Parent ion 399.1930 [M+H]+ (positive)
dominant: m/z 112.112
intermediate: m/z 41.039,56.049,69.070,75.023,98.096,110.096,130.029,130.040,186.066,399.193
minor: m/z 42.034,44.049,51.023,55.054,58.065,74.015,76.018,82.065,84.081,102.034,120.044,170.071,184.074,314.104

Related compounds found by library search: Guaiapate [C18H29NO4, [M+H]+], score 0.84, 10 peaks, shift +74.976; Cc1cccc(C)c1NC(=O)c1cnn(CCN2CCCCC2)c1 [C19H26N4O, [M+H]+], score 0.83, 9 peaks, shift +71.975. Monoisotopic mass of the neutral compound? 398.1855. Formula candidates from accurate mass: C20H31O6P (-0.3 ppm), C23H22N6O (+0.5 ppm), C14H28ClFN6O4 (+3.2 ppm); 47 CHNOPSFCl formulas within 5 ppm. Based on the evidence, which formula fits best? C23H22N6O. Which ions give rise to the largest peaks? 112.112 C7H14N+, 110.096 C7H12N+, 56.049 C3H6N+. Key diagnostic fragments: 84.081 = tetrahydropyridinium (piperidine type). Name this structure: 4-(3-{1-[2-(PIPERIDIN-1-YL)ETHYL]-1H-1,3-BENZODIAZOL-5-YL}-1,2,4-OXADIAZOL-5-YL)BENZONITRILE. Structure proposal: N#Cc1ccc(-c2nc(-c3ccc4c(c3)ncn4CCN3CCCCC3)no2)cc1. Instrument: Orbitrap ID-X, MSn scans merged into one pseudo-MS2. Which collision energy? stepped or merged NCE 20/40/45/60.
